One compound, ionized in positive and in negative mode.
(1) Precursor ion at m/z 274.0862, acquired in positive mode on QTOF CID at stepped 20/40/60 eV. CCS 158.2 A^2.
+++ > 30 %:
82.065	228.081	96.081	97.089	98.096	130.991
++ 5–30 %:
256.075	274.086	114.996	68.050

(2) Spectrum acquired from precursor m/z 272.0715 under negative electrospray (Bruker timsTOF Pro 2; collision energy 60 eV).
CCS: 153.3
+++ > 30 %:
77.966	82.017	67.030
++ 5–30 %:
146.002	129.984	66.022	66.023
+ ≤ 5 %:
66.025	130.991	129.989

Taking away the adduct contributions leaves 273.0789 from 274.0862 as [M+H]+, 273.0788 from 272.0715 as [M-H]-.
Q: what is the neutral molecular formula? C10H15N3O4S. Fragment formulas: from the [M-H]- precursor, 146.002 C3H4N3O2S-, 129.984 C3H2N2O2S-, 77.966 NO2S-, 67.030 C3H3N2-, 66.023 C3H2N2-. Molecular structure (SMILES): CCC1(C(=O)O)CCN(S(=O)(=O)c2cnc[nH]2)C1.
